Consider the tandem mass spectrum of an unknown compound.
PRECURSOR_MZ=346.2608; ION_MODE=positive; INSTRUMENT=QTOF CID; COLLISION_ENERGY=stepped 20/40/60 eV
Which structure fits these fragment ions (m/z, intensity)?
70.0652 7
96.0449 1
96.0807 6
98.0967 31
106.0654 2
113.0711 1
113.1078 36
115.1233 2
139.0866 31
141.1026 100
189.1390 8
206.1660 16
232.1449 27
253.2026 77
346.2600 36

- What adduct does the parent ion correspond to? [M+H]+
- Which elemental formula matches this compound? C19H31N5O
- Structure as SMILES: CN1CCC(NC(=O)NC2CCN(CCc3ccncc3)CC2)CC1
- Compound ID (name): 3-(1-methylpiperidin-4-yl)-1-{1-[2-(pyridin-4-yl)ethyl]piperidin-4-yl}urea
